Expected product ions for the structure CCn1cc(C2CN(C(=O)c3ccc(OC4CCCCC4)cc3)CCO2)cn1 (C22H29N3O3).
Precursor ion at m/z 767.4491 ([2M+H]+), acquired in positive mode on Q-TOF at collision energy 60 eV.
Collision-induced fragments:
(121.0291 81) <C7H5O2+> / (123.0561 35) <C6H7N2O+> / (162.0923 9) <C10H12NO+> / (165.0547 12) / (167.0864 6) / (203.1092 62) / (206.0846 9) / (215.1193 39) / (288.1593 20) <C17H22NO3+> / (302.1504 36) <C16H20N3O3+> / (384.2300 100) <C22H30N3O3+>
CCS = 290.8
